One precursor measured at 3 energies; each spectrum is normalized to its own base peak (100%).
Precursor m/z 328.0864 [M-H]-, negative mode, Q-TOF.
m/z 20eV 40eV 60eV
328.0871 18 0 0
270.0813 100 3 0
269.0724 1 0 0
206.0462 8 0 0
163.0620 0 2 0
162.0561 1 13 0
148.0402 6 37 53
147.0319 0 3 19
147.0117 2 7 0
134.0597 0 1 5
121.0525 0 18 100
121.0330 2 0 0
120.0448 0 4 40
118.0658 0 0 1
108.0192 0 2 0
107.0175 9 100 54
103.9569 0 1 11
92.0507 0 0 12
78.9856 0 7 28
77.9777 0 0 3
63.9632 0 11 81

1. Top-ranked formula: C14H19NO6S
2. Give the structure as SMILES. Cc1cc(OCC(=O)O)ccc1NC(=O)CS(=O)(=O)C(C)C
